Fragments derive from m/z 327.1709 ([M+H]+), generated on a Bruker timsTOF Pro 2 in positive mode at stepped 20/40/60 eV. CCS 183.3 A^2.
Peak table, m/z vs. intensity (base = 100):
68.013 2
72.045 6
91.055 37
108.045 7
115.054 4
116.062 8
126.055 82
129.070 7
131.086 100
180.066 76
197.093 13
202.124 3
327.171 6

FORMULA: C19H22N2O3
GROUPS: amide, phenol, benzene ring, pyridine
SMILES: Cc1cc(O)cc(=O)n1CCC(=O)NC1c2ccccc2CC1C
